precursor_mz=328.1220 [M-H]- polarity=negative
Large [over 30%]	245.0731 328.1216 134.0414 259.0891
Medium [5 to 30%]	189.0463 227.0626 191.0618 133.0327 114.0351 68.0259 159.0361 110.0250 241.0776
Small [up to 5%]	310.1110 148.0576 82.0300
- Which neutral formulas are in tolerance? C16H16FN5O2 (+1.4 ppm), C13H17F2N5O3 (-2.0 ppm), C9H21FN5O5P (+8.6 ppm); 44 CHNOPSFCl formulas within 10 ppm
- what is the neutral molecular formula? C16H16FN5O2
- Give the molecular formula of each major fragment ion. 259.0891 C14H12FN2O2-; 245.0731 C13H10FN2O2-; 227.0626 C13H8FN2O-; 159.0361 C9H4FN2-; 134.0414 C8H5FN-; 133.0327 C8H4FN-; 114.0351 C8H4N-; 68.0259 C2H2N3-
- Give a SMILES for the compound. O=C(c1cc2c(F)cccc2[nH]1)N1CCC(O)(Cn2ccnn2)C1
- Instrument: Bruker timsTOF Pro 2
- Collision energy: stepped 20/40/60 eV
- CCS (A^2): 172.4
